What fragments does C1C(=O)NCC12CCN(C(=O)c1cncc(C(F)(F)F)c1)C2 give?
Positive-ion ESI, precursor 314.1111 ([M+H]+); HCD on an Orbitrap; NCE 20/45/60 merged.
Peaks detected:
**s (>30%)** 81.0331 [C5H5O+], 156.0253 [C7H4F2NO+], 164.0315, 174.0161 [C7H3F3NO+], 176.0317 [C7H5F3NO+], 314.1113 [C14H15F3N3O2+]
**m (5-30%)** 55.0176 [C3H3O+], 139.0863 [C7H11N2O+], 144.0253, 146.0409, 148.0365 [C6H5F3N+], 294.1053 [C14H14F2N3O2+]
